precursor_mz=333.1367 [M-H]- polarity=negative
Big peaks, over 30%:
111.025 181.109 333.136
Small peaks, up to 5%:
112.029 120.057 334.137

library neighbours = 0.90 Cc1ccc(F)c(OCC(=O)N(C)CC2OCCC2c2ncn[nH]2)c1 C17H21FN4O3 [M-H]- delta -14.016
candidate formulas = C16H19FN4O3 (-0.4 ppm), C12H18N10S (+0.9 ppm), C16H28ClO3P (-7.4 ppm), C14H16F2N8 (-7.8 ppm); 55 CHNOPSFCl formulas within 10 ppm
formula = C16H19FN4O3
smiles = CN(CC1OCCC1c1ncn[nH]1)C(=O)COc1ccccc1F
instrument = Bruker timsTOF Pro 2
collision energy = 20 eV
ccs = 187.3
